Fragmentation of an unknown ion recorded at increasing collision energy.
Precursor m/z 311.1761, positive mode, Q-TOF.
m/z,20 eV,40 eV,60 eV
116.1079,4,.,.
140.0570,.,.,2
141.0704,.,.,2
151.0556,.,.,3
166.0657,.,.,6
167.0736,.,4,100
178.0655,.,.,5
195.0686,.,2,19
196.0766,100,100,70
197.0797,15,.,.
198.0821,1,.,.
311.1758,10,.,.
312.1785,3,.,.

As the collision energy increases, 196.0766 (C13H10NO+) gives way to 167.0736 (C12H9N+) as the dominant ion.
1. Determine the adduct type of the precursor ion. [M+H]+
2. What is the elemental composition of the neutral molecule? C19H22N2O2
3. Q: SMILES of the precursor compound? O=C(NCCC1CCCO1)c1ccccc1Nc1ccccc1
